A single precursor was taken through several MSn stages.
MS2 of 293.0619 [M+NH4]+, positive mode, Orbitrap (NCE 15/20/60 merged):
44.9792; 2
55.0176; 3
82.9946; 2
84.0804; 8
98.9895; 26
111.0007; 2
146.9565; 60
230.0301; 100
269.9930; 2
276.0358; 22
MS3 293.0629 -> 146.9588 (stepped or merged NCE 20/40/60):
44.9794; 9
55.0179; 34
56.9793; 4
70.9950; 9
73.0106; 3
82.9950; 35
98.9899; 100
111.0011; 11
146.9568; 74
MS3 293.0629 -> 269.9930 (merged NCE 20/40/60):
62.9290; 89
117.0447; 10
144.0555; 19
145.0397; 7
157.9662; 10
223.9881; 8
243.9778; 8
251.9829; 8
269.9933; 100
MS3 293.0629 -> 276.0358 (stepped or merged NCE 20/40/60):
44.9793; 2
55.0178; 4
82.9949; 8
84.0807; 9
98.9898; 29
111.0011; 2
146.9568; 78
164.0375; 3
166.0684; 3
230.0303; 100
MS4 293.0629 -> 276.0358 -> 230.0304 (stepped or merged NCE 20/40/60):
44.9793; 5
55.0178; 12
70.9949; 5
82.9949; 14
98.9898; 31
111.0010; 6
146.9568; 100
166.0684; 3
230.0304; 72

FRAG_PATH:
C10H17N2O4S2+ -(H3N)-> C10H14NO4S2+ -(CH2O2)-> C9H12NO2S2+
- Molecular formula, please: C10H13NO4S2
- Name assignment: 1-(thiophene-2-sulfonyl)piperidine-2-carboxylic acid
- Which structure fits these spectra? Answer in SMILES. O=C(O)C1CCCCN1S(=O)(=O)c1cccs1
